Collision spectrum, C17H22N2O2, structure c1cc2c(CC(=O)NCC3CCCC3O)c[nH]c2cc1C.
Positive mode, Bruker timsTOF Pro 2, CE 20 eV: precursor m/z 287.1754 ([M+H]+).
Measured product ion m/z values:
287.1762 ... 0.211
269.1652 ... 1.000
224.1443 ... 0.088
201.1025 ... 0.214
189.1027 ... 0.144
173.1084 ... 0.051
172.0771 ... 0.067
146.0973 ... 0.021
144.0815 ... 0.864
116.1077 ... 0.084
98.0970 ... 0.385
81.0700 ... 0.054
CCS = 171.3
